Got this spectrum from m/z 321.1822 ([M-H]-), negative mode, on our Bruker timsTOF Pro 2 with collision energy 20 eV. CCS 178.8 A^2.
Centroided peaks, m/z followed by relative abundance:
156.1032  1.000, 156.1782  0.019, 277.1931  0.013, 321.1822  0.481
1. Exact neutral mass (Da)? 322.1893
2. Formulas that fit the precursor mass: C17H26N2O4 (+0.7 ppm), C17H32ClFS (-0.8 ppm), C10H23FN8O3 (+5.5 ppm); 24 CHNOPSFCl formulas within 10 ppm
3. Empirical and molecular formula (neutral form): C17H26N2O4
4. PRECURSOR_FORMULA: C17H25N2O4-
5. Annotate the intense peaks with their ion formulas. 156.1032 C8H14NO2-
6. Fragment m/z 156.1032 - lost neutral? C9H11NO2
7. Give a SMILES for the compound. Cc1noc(C)c1C(C)CC(=O)N1CCCCC1CCC(=O)O
